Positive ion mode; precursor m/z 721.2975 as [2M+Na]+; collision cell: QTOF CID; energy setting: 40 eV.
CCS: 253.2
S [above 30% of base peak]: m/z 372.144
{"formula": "C19H19N5O2"}
